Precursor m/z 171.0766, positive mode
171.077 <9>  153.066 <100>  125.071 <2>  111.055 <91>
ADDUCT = [M+H]+
FORMULA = C7H10N2O3
RDBE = 4
SMILES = CC1=NNC(=O)C1CCC(=O)O
INSTRUMENT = Orbitrap ID-X
COLLISION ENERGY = NCE 20
